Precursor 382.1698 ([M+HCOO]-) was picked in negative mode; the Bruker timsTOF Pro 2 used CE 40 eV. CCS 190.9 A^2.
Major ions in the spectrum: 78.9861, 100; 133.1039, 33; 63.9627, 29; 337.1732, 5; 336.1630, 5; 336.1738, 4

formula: C18H27NO3S
smiles: C(C)CC(C(=O)NC1CCCC(S(C)(=O)=O)C1)c1ccccc1
